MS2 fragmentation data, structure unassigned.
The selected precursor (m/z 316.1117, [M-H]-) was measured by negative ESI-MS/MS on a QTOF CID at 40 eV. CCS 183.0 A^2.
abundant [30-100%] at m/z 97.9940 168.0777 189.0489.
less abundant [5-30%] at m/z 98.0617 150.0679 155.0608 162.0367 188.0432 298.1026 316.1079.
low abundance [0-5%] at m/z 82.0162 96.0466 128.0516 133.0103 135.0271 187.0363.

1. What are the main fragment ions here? 298.1026 C16H16N3OS-, 189.0489 C10H9N2S-, 98.0617 C5H8NO-, 97.9940 C3H2N2S-, 96.0466 C5H6NO-
2. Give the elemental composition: C16H19N3O2S
3. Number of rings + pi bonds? 9
4. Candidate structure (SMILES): O=C(Nc1ncc(Cc2ccccc2)s1)N1CCCC(O)C1
